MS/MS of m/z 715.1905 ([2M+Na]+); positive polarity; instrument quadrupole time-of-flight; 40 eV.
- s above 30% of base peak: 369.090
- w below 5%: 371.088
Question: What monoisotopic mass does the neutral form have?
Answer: 346.0999
Question: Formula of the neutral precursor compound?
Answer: C14H19FN2O5S
Question: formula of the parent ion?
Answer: C28H38F2N4NaO10S2+
